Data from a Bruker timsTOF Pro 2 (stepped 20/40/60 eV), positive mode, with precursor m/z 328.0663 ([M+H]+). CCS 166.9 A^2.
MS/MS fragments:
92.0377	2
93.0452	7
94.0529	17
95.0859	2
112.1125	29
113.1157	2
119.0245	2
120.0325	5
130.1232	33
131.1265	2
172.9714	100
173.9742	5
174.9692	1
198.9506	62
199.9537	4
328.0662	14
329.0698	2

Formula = C13H18BrN3O2
Rdbe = 6
Smiles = CC(C)(O)CN(C(=O)Nc1ccncc1Br)C1CC1
